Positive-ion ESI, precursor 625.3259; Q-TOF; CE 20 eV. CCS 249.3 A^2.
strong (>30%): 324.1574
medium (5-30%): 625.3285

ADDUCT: [2M+Na]+
NEUTRAL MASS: 301.1678
FORMULA: C18H23NO3
FRAGMENTS: 324.1574 C18H23NNaO3+
